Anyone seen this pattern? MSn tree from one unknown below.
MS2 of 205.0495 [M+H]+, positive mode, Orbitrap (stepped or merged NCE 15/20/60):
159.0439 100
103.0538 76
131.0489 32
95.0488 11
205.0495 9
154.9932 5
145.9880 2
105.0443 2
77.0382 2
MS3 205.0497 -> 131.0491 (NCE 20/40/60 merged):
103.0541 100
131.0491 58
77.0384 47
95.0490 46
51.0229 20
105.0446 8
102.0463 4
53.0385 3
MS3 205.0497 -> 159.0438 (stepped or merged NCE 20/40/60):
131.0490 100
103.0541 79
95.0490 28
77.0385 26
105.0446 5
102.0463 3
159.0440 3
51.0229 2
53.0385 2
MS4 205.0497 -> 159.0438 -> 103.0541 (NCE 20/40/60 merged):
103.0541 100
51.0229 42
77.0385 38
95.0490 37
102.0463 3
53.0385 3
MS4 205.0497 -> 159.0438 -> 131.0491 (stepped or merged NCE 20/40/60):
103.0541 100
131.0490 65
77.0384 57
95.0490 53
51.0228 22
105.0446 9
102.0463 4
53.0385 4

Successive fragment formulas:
C11H9O4+ -(C2H2O3)-> C9H7O+
C11H9O4+ -(CH2O2)-> C10H7O2+ -(C2O2)-> C8H7+
C11H9O4+ -(CH2O2)-> C10H7O2+ -(CO)-> C9H7O+
1. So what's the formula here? C11H8O4
2. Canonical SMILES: c1(=O)oc(CC(=O)O)cc2ccccc12
3. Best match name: 2-(1-oxo-1H-isochromen-3-yl)acetic acid
